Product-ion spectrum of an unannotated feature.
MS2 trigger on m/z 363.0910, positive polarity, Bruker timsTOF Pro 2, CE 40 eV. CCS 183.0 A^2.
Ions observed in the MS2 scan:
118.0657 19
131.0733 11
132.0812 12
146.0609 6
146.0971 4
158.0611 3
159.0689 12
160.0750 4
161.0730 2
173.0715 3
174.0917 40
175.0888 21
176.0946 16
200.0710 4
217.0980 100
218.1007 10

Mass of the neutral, [M+H]+ basis: 363.0910 - 1.0073 = 362.0837 Da
Exam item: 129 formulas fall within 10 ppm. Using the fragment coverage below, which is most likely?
C13H13F3N4O5 -0.2 ppm, 100%
C18H16ClFN2O3 +1.0 ppm, 100%
C11H18N6O4S2 +1.7 ppm, 100%
C12H14N10S2 -2.0 ppm, 100%
C14H15ClN8S +2.3 ppm, 100%
Equally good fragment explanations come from C18H16ClFN2O3 and C12H14N10S2. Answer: C18H16ClFN2O3, with +1.0 ppm error and RDBE 11.
What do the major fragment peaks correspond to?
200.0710 C12H10NO2+, loss of C6H7ClFNO
176.0946 C10H12N2O+, loss of C8H5ClFO2
174.0917 C11H12NO+, loss of C7H5ClFNO2
132.0812 C9H10N+, loss of C9H7ClFNO3
131.0733 C9H9N+, loss of C9H8ClFNO3
118.0657 C8H8N+, loss of C10H9ClFNO3
Each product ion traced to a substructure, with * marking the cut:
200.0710 *CC(=O)N1CCCc2c(C(*)=O)cccc21
176.0946 *N1CCCc2c(C(N)=O)cccc21
174.0917 *CC(=O)N1CCCc2c(*)cccc21
132.0812 *c1cccc2c1CCCN2*
Match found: C18H16ClFN2O3 / NC(=O)c1cccc2c1CCCN2C(=O)COc1ccc(F)cc1Cl
